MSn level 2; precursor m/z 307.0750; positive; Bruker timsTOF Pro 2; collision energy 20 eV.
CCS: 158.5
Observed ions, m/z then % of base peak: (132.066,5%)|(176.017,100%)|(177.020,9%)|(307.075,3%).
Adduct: [M+H]+
Formula: C14H14N2O4S
Rdbe: 9
Groups: carboxylic acid; amide; morpholine; thiophene
Smiles: O=C(O)C1CN(C(=O)c2sccc2-n2cccc2)CCO1
